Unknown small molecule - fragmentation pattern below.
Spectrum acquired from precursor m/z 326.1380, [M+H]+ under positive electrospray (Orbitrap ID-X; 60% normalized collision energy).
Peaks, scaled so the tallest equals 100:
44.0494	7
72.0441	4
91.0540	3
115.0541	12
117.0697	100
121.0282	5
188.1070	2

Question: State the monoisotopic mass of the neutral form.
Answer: 325.1314
Question: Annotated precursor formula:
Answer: C19H20NO4+
Question: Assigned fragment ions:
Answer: 121.0282 C7H5O2+; 117.0697 C9H9+; 115.0541 C9H7+; 72.0441 C3H6NO+; 44.0494 C2H6N+
Question: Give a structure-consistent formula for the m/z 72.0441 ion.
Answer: C3H6NO+
Question: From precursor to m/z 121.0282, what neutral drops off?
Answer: C12H15NO2
Question: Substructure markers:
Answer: 91.0540 = benzyl/tropylium
Question: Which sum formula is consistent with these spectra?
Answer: C19H19NO4
Question: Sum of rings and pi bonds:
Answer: 11
Question: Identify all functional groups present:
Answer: carboxylic acid, amide, benzene ring
Question: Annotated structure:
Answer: O=C(O)c1ccc(OCCNC(=O)C2CCc3ccccc32)cc1
